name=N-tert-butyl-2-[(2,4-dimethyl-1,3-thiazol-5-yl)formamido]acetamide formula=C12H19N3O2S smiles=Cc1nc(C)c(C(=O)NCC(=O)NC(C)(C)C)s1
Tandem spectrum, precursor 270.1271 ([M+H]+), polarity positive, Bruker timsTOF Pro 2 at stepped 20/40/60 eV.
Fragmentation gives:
mz	rel. int.	Ion
70.9951	170
112.0220	122	C5H6NS+
114.0377	34	C5H8NS+
140.0170	780	C6H6NOS+
169.0437	999	C7H9N2OS+
171.0405	52
197.0384	212	C8H9N2O2S+
270.1277	371	C12H20N3O2S+
